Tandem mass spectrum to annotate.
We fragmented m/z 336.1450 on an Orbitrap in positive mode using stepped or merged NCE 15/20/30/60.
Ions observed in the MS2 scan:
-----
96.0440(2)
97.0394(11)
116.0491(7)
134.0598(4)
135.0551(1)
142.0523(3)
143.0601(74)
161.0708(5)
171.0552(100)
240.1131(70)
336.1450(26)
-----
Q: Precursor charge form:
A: [M+H]+
Q: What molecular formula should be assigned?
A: C18H17N5O2
Q: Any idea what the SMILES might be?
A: O=C(c1cccc(-n2cccn2)c1)N1CCC(Oc2ncccn2)C1
